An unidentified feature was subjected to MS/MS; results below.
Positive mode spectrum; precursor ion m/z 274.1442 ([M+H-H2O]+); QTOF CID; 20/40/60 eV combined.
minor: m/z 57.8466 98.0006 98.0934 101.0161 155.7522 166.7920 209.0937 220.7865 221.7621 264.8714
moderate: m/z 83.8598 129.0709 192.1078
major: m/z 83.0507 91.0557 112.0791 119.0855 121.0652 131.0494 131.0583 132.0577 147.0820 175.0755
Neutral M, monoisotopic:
291.1471
Q: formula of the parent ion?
C16H20NO3+
What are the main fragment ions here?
175.0755 C11H11O2+, 147.0820 C10H11O+, 83.0507 C5H7O+
Q: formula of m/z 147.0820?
C10H11O+
Loss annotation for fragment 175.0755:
C5H9NO
Which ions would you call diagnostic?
91.0557 = benzyl/tropylium
MolecularFormula:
C16H21NO4
Rings/DBs:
7
What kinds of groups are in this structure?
carboxylic acid; amide; methoxy; benzene ring
Name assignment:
2-[(2-methoxyphenyl)methyl]-3-[(2-methylcyclopropyl)formamido]propanoic acid
Output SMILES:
COc1ccccc1CC(CNC(=O)C1CC1C)C(=O)O
